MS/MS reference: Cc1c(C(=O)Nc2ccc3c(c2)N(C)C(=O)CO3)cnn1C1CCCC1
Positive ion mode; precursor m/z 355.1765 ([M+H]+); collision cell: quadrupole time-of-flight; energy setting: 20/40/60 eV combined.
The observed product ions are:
strong (>30%): 109.0400 [C5H5N2O+] 355.1769 [C19H23N4O3+] 287.1142 [C14H15N4O3+]
medium (5-30%): 177.1026 [C10H13N2O+] 179.0819 [C9H11N2O2+] 83.0609 [C4H7N2+] 151.1231 [C9H15N2+]
weak (<5%): 229.0612 177.0662 [C9H9N2O2+] 259.1190 [C13H15N4O2+] 122.0604 [C7H8NO+] 201.0665
Ion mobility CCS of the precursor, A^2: 194.8
